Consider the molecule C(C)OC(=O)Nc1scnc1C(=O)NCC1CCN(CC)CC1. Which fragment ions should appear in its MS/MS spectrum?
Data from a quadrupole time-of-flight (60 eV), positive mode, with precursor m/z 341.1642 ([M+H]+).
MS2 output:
# Mass,Intensity,ion
152.9760,100,C5HN2O2S+
126.1284,63,C8H16N+
124.9811,25,C4HN2OS+
126.9968,15,C4H3N2OS+
82.0662,12,C5H8N+
69.9757,12,
98.0972,10,C6H12N+
97.0893,7,C6H11N+
CCS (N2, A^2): 179.5
